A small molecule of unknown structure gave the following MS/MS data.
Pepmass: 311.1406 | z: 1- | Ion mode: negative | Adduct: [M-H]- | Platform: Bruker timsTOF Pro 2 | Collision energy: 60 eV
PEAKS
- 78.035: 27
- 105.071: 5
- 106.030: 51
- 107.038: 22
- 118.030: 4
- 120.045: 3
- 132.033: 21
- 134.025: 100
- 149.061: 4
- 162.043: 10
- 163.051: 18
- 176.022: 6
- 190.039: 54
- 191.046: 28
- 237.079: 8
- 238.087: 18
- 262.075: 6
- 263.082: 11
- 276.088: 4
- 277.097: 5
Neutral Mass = 312.1474
Precursor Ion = C18H19N2O3-
Fragments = 191.046 C9H7N2O3-; 190.039 C9H6N2O3-; 163.051 C8H7N2O2-
Formula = C18H20N2O3
Rdbe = 10
Smiles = CNC(=O)c1cc(OC)ccc1NC(=O)c1cccc(C)c1C
